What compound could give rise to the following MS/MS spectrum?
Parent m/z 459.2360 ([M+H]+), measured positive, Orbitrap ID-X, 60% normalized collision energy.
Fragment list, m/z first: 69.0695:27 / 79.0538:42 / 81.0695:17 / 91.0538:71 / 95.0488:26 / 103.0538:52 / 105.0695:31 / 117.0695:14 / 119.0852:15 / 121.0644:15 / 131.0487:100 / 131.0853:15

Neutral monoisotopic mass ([M+H]+): 459.2360 - 1.0073 = 458.2287 Da
Within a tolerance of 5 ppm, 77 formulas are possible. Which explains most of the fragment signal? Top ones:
C23H26N10O -0.8 ppm, 100%
C24H33F3O5 +1.6 ppm, 100%
C30H34O2S +1.7 ppm, 100%
C26H34O7 -3.8 ppm, 100%
Tied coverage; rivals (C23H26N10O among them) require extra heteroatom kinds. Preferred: C26H34O7, -3.8 ppm, RDBE 10.
Consistent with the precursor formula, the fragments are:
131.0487 C9H7O+, loss of C17H28O6
105.0695 C8H9+, loss of C18H26O7
103.0538 C8H7+, loss of C18H28O7
95.0488 C6H7O+, loss of C20H28O6
91.0538 C7H7+, loss of C19H28O7
79.0538 C6H7+, loss of C20H28O7
69.0695 C5H9+, loss of C21H26O7; prenyl cation
Fragment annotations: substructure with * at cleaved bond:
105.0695 *C=CC=CC=CC=C*
103.0538 *C=CC=CC=CC=C*
95.0488 *OC(*)CC=C(C)C
69.0695 *CC=C(C)C
Answer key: fumagillin (C26H34O7); SMILES COC1C(OC(=O)C=CC=CC=CC=CC(=O)O)CCC2(CO2)C1C1(C)OC1CC=C(C)C
Compound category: Fatty acids and conjugates
